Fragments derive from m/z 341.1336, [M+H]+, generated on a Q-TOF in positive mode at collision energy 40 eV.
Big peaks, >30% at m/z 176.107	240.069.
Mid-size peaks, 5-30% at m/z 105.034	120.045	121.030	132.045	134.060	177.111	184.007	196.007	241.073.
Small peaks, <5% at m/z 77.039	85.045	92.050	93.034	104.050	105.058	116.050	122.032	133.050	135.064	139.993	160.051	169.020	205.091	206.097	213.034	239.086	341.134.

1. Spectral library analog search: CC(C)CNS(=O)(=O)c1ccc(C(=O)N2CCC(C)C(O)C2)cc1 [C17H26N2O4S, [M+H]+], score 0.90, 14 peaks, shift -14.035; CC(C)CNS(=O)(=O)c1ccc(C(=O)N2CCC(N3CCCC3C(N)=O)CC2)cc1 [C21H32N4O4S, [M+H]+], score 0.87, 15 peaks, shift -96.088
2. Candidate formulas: C16H21FN2O3S (+1.9 ppm), C15H20N2O7 (-2.1 ppm), C13H25FN2O3S2 (-8.1 ppm); 70 CHNOPSFCl formulas within 10 ppm
3. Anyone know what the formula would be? C16H21FN2O3S
4. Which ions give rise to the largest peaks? 240.069 C11H14NO3S+; 196.007 C8H6NO3S+; 184.007 C7H6NO3S+; 134.060 C8H8NO+; 116.050 C5H7FNO+; 85.045 C5H6F+
5. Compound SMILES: CC(C)CNS(=O)(=O)c1ccc(C(=O)N2CCC=C(F)C2)cc1
6. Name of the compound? 4-(5-fluoro-1,2,3,6-tetrahydropyridine-1-carbonyl)-N-(2-methylpropyl)benzene-1-sulfonamide
